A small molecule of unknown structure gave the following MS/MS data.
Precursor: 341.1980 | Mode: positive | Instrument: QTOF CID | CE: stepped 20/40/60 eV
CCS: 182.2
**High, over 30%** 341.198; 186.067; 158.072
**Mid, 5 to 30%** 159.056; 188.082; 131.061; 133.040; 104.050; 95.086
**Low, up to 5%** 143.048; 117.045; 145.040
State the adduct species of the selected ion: [M+H]+
Neutral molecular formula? C19H24N4O2
Resolved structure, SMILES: Cn1cc(-c2ncccc2C(=O)N2CCOC3(CCCCC3)C2)cn1
